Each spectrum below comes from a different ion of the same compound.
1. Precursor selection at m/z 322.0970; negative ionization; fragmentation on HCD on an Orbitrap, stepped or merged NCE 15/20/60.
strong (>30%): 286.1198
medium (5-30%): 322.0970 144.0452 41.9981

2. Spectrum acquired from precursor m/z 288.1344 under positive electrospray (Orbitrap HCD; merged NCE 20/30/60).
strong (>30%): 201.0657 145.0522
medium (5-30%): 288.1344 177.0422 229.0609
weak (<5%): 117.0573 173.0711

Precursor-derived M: 287.1276 from 322.0970 as [M+Cl]-, 287.1271 from 288.1344 as [M+H]+.
Formula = C15H17N3O3
Fragments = from the [M+Cl]- precursor, 286.1198 C15H16N3O3-; 144.0452 C9H6NO-; 41.9981 CNO-
Smiles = CC(C)NC(=O)CNC(=O)c1ccnc(-c2ccco2)c1
